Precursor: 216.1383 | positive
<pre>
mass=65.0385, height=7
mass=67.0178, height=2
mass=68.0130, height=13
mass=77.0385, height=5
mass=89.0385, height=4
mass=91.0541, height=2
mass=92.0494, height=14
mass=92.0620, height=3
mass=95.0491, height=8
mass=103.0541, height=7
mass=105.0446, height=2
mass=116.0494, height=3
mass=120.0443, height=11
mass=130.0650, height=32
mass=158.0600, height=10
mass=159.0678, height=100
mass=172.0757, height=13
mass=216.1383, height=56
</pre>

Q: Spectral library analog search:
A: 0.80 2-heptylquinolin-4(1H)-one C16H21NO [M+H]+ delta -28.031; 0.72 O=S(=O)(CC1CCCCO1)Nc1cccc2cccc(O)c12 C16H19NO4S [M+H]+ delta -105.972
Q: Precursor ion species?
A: [M+H]+
Q: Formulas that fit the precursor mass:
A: C14H17NO (0.0 ppm)
Q: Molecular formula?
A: C14H17NO
Q: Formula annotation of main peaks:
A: 172.0757 C11H10NO+; 159.0678 C10H9NO+; 130.0650 C9H8N+
Q: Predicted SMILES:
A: CCCCCc1cc(=O)c2ccccc2[nH]1
Q: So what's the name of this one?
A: 2-Pentyl-1H-quinolin-4-one
Q: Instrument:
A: Orbitrap ID-X, MSn scans merged into one pseudo-MS2
Q: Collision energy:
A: stepped or merged NCE 20/40/60
